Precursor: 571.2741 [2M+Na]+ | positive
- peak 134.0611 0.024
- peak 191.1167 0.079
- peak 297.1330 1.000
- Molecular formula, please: C14H18N4O2
- Fragment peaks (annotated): 297.1330 C14H18N4NaO2+; 191.1167 C11H15N2O+
- SMILES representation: CCc1ccnc(C(=O)NC(C)(C)c2noc(C)n2)c1
- Instrument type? Bruker timsTOF Pro 2
- Which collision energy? stepped 20/40/60 eV
- CCS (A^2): 237.1
